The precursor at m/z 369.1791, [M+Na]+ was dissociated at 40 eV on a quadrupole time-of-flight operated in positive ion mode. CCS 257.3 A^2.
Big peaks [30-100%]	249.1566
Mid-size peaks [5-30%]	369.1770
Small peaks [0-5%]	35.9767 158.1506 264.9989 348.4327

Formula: C19H26N2O4
Groups: amide; phenol; benzene ring; pyrrolidine
Name: 1-(2-hydroxybenzoyl)-N-[1-(oxolan-2-yl)propyl]pyrrolidine-2-carboxamide
Smiles: CCC(NC(=O)C1CCCN1C(=O)c1ccccc1O)C1CCCO1
